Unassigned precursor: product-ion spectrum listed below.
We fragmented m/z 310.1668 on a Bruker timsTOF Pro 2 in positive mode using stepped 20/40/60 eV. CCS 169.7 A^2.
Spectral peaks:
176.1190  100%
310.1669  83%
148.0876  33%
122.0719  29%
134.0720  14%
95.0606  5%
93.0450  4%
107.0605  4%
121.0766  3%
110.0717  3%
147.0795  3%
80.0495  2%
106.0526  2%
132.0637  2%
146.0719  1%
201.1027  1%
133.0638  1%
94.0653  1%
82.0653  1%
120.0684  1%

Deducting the [M+H]+ adduct from the precursor gives 310.1668 - 1.0073 = 309.1595 Da.
Mass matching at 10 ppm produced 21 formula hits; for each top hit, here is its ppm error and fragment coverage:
C17H19N5O +1.8 ppm, 99%
C14H20FN5O2 -1.9 ppm, 100%
C15H24N3O2P -3.5 ppm, 99%
C16H24ClN3O -4.1 ppm, 99%
C14H23N5OS -9.1 ppm, 99%
Rather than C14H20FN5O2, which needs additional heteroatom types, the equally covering C17H19N5O is selected (+1.8 ppm, RDBE 11).
Explained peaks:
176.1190 C10H14N3+, loss of C7H6N2O
148.0876 C8H10N3+, loss of C9H10N2O
134.0720 C7H8N3+, loss of C10H12N2O
122.0719 C6H8N3+, loss of C11H12N2O
107.0605 C6H7N2+, loss of C11H13N3O
95.0606 C5H7N2+, loss of C12H13N3O
93.0450 C5H5N2+, loss of C12H15N3O
Observed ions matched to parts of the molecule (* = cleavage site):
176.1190 *C1CCCN(c2ccc(C)nn2)C1
95.0606 *c1ccc(C)nn1
93.0450 *c1ccc(C)nn1
In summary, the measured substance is Cc1ccc(N2CCCC(Nc3nc4ccccc4o3)C2)nn1, of composition C17H19N5O.
